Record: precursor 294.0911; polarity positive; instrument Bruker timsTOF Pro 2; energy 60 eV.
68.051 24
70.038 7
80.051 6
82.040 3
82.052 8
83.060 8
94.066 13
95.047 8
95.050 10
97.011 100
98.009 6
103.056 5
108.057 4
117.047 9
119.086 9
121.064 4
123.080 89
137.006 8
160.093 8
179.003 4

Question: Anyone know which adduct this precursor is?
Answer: [M+H]+
Question: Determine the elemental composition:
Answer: C13H15N3O3S
Question: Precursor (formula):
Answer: C13H16N3O3S+
Question: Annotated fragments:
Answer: 137.006 C7H5OS+, 108.057 C5H6N3+, 97.011 C5H5S+, 95.050 C6H7O+, 70.038 C2H4N3+
Question: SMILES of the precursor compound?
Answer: COc1ccccc1S(=O)(=O)Cc1nc(C2CC2)n[nH]1
